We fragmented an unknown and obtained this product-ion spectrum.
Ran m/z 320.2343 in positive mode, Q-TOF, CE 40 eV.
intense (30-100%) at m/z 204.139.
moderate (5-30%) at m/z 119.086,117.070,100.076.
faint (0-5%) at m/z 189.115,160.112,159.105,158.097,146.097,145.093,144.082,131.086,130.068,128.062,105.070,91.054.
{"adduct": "[M+H]+", "formula": "C18H29N3O2", "groups": "amide; secondary amine; tertiary amine; benzene ring; morpholine", "smiles": "Cc1ccccc1C(CN1CCOCC1)NCC(=O)NC(C)C"}
